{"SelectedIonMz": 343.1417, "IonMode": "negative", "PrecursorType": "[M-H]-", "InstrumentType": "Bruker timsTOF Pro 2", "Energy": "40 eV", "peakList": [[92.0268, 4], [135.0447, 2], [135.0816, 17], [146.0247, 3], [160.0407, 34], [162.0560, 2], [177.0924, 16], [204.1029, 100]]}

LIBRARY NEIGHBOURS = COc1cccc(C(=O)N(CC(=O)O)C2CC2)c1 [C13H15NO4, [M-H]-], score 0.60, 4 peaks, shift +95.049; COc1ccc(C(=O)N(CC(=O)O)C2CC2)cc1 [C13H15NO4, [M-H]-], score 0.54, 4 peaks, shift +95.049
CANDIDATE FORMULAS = C17H20N4O4 (+1.5 ppm), C14H21FN4O5 (-1.8 ppm), C18H16N8 (-2.4 ppm); 63 CHNOPSFCl formulas within 10 ppm
FORMULA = C17H20N4O4
SMILES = N1(C(=O)c2cccc(OCCC)c2)Cc2nnc(C)n2CC1C(=O)O
